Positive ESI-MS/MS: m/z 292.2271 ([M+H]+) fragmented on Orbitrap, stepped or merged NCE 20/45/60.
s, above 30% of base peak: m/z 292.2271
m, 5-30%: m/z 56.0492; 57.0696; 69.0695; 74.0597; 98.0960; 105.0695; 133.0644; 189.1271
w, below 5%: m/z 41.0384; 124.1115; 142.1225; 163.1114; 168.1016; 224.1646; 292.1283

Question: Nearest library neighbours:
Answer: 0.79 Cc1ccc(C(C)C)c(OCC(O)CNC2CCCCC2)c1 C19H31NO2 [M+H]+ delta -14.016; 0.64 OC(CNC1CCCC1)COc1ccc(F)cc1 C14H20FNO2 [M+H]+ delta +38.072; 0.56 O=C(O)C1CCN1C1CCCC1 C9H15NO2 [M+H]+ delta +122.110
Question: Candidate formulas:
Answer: C18H29NO2 (0.0 ppm), C11H29N7S (-2.4 ppm), C13H30ClN5 (+2.9 ppm); 4 CHNOPSFCl formulas within 5 ppm
Question: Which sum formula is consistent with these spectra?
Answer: C18H29NO2
Question: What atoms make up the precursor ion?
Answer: C18H30NO2+
Question: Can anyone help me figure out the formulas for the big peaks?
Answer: 189.1271 C13H17O+; 133.0644 C9H9O+; 105.0695 C8H9+; 98.0960 C6H12N+; 74.0597 C3H8NO+; 69.0695 C5H9+; 57.0696 C4H9+; 56.0492 C3H6N+
Question: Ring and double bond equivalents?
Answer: 5
Question: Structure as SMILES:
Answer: CC(C)(C)c1ccc(OCC(O)CNC2CCCC2)cc1
